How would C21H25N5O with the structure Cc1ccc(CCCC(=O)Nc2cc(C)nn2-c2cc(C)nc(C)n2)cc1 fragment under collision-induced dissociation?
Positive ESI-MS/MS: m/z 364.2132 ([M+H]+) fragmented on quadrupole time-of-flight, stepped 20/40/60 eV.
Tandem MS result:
<peaks>
- (82.0534 | 8) "C4H6N2+"
- (105.0705 | 17) "C8H9+"
- (122.0722 | 6) "C6H8N3+"
- (123.0796 | 15)
- (128.0625 | 5) "C10H8+"
- (136.0876 | 4) "C7H10N3+"
- (143.0856 | 5) "C11H11+"
- (146.0718 | 3) "C8H8N3+"
- (161.0952 | 4) "C11H13O+"
- (163.0984 | 7)
- (204.1252 | 61) "C10H14N5+"
- (240.1503 | 3) "C15H18N3+"
- (364.2151 | 100) "C21H26N5O+"
</peaks>
